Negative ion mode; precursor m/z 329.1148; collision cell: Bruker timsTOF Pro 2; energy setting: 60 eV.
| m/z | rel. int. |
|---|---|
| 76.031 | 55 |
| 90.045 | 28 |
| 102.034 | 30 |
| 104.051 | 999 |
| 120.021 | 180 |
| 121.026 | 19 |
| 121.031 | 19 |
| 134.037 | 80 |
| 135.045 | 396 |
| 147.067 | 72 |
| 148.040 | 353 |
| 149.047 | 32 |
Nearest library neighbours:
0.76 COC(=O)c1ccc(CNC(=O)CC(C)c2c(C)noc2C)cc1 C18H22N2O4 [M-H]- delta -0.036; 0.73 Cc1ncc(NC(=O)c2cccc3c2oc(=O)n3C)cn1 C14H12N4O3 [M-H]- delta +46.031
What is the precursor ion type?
[M-H]-
Possible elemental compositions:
C17H18N2O5 (+1.5 ppm), C12H19ClN6O3 (+4.1 ppm), C16H19N4O2P (-7.5 ppm); 62 CHNOPSFCl formulas within 10 ppm
Neutral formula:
C17H18N2O5
Product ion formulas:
148.040 C8H6NO2-; 135.045 C8H7O2-; 104.051 C7H6N-
Structure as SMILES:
COC(=O)c1ccc(CNC(=O)CCNC(=O)c2ccco2)cc1
Any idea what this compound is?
methyl 4-({3-[(furan-2-yl)formamido]propanamido}methyl)benzoate
